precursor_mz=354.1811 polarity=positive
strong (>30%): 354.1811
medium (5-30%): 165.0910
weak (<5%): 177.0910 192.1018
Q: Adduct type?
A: [M+H]+
Q: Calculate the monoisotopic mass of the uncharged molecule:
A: 353.1739
Q: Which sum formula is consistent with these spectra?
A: C20H23N3O3
Q: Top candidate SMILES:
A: COc1cc2c(cc1OC)CCN(C(=O)c1cc3c(nn1)CCCC3)C2
Q: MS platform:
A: Orbitrap ID-X
Q: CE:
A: NCE 20%
